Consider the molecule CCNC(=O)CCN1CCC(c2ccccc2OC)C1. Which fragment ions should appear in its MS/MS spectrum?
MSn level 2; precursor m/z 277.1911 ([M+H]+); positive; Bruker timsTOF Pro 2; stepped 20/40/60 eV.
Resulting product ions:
277.1926[33] <C16H25N2O2+>
192.1382[2] <C12H18NO+>
190.1228[100] <C12H16NO+>
161.0960[26] <C11H13O+>
146.0713[10] <C10H10O+>
145.0631[4] <C10H9O+>
133.0649[3] <C9H9O+>
131.0518[5]
128.0630[2] <C10H8+>
121.0648[24] <C8H9O+>
107.0499[3] <C7H7O+>
93.0702[3] <C7H9+>
91.0545[22] <C7H7+>
